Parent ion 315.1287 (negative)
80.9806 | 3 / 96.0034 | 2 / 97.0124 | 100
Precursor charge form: [M-H]-
What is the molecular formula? C16H20N4OS
What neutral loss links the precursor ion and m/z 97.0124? C11H14N4O
Annotation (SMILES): Cc1csc(C(=O)Nc2ccc(N3CCN(C)CC3)nc2)c1
Instrument: Bruker timsTOF Pro 2
Energy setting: 60 eV
CCS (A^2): 186.3
